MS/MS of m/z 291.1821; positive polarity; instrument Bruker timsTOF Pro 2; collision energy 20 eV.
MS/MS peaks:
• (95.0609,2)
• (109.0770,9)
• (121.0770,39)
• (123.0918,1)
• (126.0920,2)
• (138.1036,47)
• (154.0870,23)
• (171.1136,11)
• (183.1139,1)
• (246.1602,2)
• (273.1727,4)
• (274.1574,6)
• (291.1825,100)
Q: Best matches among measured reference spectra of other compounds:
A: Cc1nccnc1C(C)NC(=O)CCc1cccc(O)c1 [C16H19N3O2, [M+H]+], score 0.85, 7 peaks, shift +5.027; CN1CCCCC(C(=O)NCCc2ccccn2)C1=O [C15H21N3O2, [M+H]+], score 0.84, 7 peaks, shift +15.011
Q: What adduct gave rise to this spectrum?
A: [M+H]+
Q: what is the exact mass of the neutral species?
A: 290.1743
Q: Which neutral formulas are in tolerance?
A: C15H22N4O2 (+1.9 ppm), C15H30OS2 (+3.5 ppm), C10H23ClN8 (+4.8 ppm), C10H22F4N4O (+6.4 ppm), C12H26N4O2S (-9.7 ppm); 11 CHNOPSFCl formulas within 10 ppm
Q: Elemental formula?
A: C15H22N4O2
Q: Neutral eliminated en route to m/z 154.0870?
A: C7H11N3
Q: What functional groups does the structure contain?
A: amide, lactam, pyrazole
Q: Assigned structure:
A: CCC1CC(C(=O)N2CCCc3n[nH]cc3C2)CC(=O)N1
